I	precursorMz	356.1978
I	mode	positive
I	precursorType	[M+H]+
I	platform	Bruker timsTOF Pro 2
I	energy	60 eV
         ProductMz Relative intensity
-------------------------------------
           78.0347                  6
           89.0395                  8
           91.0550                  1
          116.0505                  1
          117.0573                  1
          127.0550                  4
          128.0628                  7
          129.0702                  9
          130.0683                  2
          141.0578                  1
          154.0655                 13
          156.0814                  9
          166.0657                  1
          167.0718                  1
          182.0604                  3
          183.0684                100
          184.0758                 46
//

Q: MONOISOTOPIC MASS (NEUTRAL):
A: 355.1896
Q: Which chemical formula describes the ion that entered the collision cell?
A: C20H26N3O3+
Q: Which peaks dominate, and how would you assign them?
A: 184.0758 C12H10NO+, 183.0684 C12H9NO+, 156.0814 C11H10N+, 154.0655 C11H8N+, 89.0395 C7H5+
Q: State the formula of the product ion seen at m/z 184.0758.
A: C12H10NO+
Q: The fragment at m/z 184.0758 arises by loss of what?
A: C8H16N2O2
Q: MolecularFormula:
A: C20H25N3O3
Q: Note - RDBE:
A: 10
Q: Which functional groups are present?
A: amide, alcohol, tertiary amine, benzene ring, pyridine, pyrrolidine
Q: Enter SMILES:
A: c1cc(CN2CC(O)C(CC(=O)N(C)C)C2)cc(Oc2ccccn2)c1
Q: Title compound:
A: rac-2-[(3R,4S)-4-hydroxy-1-{[3-(pyridin-2-yloxy)phenyl]methyl}pyrrolidin-3-yl]-N,N-dimethylacetamide
